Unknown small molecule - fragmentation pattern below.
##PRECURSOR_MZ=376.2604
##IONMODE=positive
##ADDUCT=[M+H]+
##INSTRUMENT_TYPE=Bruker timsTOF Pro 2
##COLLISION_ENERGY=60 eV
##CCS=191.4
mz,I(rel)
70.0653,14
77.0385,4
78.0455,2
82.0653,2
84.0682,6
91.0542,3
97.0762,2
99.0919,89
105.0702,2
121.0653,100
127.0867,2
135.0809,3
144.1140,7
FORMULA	C21H33N3O3
SMILES	CCC(C)(C)NC(=O)CN1CCN(C(=O)CCc2ccc(OC)cc2)CC1
